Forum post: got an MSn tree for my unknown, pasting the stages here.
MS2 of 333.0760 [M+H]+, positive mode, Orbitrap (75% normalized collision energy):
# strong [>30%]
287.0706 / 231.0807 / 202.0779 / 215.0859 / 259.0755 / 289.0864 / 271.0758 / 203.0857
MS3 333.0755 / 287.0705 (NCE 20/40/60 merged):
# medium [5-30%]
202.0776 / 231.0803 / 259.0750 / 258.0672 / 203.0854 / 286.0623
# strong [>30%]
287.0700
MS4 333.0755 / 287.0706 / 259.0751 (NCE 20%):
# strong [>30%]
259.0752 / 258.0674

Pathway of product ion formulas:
C20H13O5+, minus CH2O2 gives C19H11O3+, minus CO gives C18H11O2+
formula	C20H12O5
name	fluorescein
smiles	c12ccc(O)cc1Oc1cc(O)ccc1C21OC(=O)c2ccccc21
